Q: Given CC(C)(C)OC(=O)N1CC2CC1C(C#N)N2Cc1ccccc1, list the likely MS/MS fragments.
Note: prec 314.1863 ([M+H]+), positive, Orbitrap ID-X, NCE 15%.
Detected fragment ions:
> 30 %: 141.0657; 231.1127 [C13H15N2O2+]; 258.1236 [C14H16N3O2+]
5–30 %: 57.0698 [C4H9+]; 91.0542 [C7H7+]; 187.1228 [C12H15N2+]; 314.1861 [C18H24N3O2+]
≤ 5 %: 214.1338 [C13H16N3+]
